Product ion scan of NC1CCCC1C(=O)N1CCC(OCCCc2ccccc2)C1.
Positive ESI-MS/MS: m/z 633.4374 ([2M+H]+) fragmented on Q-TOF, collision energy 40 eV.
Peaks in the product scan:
317.2218 100 C19H29N2O2+
206.1553 13 C13H20NO+
300.1964 2 C19H26NO2+
Collision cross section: 257.6
